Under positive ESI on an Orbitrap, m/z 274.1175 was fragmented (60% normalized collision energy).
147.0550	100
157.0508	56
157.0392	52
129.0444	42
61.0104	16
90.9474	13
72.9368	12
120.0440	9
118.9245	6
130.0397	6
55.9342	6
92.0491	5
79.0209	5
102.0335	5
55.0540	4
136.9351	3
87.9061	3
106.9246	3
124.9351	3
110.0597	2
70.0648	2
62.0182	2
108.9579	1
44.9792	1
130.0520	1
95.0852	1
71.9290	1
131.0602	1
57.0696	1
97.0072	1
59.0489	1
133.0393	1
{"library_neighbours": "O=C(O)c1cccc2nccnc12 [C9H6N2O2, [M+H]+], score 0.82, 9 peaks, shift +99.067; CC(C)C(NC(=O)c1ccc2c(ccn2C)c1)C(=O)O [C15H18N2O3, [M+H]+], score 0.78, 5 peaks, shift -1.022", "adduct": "[M+H]+", "neutral_mass": "273.1113", "candidate_formulas": "C8H16N7O2P (-0.3 ppm), C11H19ClF3NO (-1.8 ppm), C14H15N3O3 (-4.1 ppm); 12 CHNOPSFCl formulas within 5 ppm", "formula": "C14H15N3O3", "fragments": "157.0392 C9H5N2O+, 129.0444 C8H5N2+, 55.0540 C4H7+", "smiles": "O=C(O)CCCCNC(=O)c1ccc2nccnc2c1"}
